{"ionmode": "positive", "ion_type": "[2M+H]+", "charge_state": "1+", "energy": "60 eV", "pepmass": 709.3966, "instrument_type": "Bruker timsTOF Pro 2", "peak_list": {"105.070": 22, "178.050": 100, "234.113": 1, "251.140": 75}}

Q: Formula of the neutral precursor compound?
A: C21H26N2O3
Q: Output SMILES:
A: CCCCN(C(=O)c1cc(C(N)=O)ccc1OC)C(C)c1ccccc1
